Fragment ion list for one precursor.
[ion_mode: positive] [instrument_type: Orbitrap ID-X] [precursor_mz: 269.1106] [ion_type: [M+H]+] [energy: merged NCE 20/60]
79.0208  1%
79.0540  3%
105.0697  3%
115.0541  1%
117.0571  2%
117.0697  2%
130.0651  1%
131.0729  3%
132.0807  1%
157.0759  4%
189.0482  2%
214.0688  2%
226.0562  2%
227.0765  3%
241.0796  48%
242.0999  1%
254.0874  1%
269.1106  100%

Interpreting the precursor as [M+H]+ gives M = 269.1106 - 1.0073, i.e. 268.1033 Da.
Accurate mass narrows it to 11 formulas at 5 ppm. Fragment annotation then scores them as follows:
C8H12N8O3 +0.3 ppm, 83%
C16H16N2S -0.4 ppm, 99%
C6H14F2N8S +1.1 ppm, 99%
C8H20N4O2S2 +2.1 ppm, 79%
C13H17FN2OS -4.6 ppm, 96%
Equal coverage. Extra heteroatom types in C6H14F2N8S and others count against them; C16H16N2S stands (-0.4 ppm, RDBE 10).
MS2 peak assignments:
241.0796 C14H13N2S+, loss of ethylene (C2H4)
79.0540 C6H7+, loss of C10H10N2S
Substructures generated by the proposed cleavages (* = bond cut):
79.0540 *c1ccc(*)cc1
Likely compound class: Organoheterocyclic compounds > Azoles > Imidazoles
Annotated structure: Pifithrin-Beta (C16H16N2S), Cc1ccc(-c2cn3c4c(sc3n2)CCCC4)cc1
